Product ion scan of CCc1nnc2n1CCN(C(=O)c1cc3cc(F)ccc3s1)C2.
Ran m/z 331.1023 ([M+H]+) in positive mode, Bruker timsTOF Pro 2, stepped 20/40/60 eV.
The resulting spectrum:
# ProductMz	int	Annotation
107.0302	21.7
151.0023	25.9	C8H4FS+
178.9971	100.0	C9H4FOS+
331.1039	99.4	C16H16FN4OS+
Ion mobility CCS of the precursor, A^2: 181.0
